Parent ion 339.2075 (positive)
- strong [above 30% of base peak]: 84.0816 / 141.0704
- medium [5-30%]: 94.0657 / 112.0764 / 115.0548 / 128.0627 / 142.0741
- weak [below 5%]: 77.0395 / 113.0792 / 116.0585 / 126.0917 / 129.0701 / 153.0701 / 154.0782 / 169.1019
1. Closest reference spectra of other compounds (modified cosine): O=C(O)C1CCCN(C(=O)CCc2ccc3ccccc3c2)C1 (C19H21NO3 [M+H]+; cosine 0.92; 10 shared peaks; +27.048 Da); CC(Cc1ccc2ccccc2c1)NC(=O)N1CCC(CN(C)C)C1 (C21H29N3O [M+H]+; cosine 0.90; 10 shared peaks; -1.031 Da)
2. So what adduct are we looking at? [M+H]+
3. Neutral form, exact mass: 338.1994
4. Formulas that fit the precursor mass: C21H26N2O2 (+2.4 ppm), C16H26F4N2O (+6.2 ppm), C10H26N8O5 (-7.1 ppm), C14H31N2O5P (+9.4 ppm), C26H26 (-9.5 ppm); 30 CHNOPSFCl formulas within 10 ppm
5. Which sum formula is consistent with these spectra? C21H26N2O2
6. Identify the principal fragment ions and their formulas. 154.0782 C12H10+; 141.0704 C11H9+; 129.0701 C10H9+; 128.0627 C10H8+; 112.0764 C6H10NO+; 94.0657 C6H8N+; 84.0816 C5H10N+
7. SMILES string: N1(C(C)=O)CCC(C(=O)NC(C)Cc2ccc3ccccc3c2)CC1
8. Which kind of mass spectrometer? Bruker timsTOF Pro 2
9. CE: 60 eV
10. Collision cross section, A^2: 173.2
